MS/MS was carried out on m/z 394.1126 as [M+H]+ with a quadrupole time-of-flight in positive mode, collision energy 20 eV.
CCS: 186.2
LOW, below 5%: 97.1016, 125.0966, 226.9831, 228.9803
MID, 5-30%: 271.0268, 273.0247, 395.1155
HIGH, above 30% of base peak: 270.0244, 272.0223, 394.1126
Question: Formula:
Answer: C18H24BrN3O2
Question: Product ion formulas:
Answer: 270.0244 C10H13BrN3O+; 125.0966 C8H13O+; 97.1016 C7H13+
Question: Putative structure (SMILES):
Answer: O=C(CC1CCCCC1)N1CCN(C(=O)c2ccc(Br)cn2)CC1
